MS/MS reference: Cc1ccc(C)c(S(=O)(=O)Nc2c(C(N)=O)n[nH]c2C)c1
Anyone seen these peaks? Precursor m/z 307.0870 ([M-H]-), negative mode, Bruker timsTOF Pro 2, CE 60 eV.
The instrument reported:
BEGIN PEAKS
> 63.963 100
> 105.071 31
> 121.066 9
> 169.034 4
END PEAKS
Ion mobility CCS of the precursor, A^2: 166.0
